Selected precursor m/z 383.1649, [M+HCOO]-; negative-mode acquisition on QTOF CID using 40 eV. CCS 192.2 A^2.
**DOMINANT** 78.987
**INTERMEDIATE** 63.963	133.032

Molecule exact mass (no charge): 338.1664. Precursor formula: C18H27N2O5S-. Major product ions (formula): 133.032 C5H9O2S-; 78.987 CH3O2S-; 63.963 O2S-. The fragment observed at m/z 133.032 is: C5H9O2S-. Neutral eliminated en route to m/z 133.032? C13H18N2O3. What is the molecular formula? C17H26N2O3S. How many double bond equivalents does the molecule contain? 6. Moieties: sulfone, urea, benzene ring. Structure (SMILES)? CC(NC(=O)NCC1(S(C)(=O)=O)CCC1)C(C)c1ccccc1.
